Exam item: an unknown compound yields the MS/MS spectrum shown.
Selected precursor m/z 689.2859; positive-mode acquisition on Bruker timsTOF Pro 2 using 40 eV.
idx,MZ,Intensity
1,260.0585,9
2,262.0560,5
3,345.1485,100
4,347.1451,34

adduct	[2M+H]+
fragments	345.1485 C18H22ClN4O+; 260.0585 C13H11ClN3O+
formula	C18H21ClN4O
rdbe	10
groups	amide; pyridine; piperidine; aryl chloride
smiles	Cc1ccc(CNc2ncc(C(=O)N3CCCCC3)cc2Cl)cn1
